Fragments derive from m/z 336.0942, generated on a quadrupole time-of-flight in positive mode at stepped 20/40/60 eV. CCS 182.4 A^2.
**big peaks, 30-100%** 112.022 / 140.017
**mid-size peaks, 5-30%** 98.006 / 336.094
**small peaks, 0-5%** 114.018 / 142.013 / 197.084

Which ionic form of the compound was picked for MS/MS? [M+H]+. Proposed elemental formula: C16H18ClN3OS. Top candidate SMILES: O=C(CCc1nccs1)N1CCN(c2ccc(Cl)cc2)CC1.
